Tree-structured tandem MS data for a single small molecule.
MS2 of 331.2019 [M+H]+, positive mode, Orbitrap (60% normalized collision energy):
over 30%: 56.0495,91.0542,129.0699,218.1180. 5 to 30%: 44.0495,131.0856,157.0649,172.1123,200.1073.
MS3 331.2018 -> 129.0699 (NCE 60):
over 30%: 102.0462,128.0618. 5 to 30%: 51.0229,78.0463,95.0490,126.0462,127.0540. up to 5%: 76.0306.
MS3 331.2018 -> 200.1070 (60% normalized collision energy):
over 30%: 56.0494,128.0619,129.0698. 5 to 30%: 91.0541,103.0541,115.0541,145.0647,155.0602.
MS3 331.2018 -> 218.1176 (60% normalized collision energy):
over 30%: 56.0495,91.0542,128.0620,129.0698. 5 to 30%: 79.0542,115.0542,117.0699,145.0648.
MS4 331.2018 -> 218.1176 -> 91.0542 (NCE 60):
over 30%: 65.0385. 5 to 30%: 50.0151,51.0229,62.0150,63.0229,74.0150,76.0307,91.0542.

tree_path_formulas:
C19H27N2O3+ -(C9H18N2O3)-> C10H9+
C19H27N2O3+ -(C6H13NO2)-> C13H14NO+
C19H27N2O3+ -(C6H11NO)-> C13H16NO2+ -(C6H9NO2)-> C7H7+
formula	C19H26N2O3
name	rac-(3R,4S)-1-[1-(cyclopentylcarbamoyl)ethyl]-4-phenylpyrrolidine-3-carboxylic acid
smiles	CC(C(=O)NC1CCCC1)N1CC(C(=O)O)C(c2ccccc2)C1
